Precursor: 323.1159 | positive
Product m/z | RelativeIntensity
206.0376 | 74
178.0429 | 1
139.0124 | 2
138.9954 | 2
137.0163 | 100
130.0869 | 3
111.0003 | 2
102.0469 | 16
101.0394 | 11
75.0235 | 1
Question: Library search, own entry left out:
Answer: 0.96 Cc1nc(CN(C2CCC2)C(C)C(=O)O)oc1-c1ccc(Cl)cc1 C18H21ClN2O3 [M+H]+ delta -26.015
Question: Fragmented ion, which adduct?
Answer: [M+H]+
Question: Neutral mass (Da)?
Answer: 322.1084
Question: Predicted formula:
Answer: C16H19ClN2O3
Question: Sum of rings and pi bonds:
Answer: 8
Question: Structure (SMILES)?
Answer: Cc1nc(CN(CC(=O)O)C(C)C)oc1-c1ccc(Cl)cc1
Question: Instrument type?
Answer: Bruker timsTOF Pro 2
Question: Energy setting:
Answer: stepped 20/40/60 eV
Question: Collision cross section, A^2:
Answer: 178.0
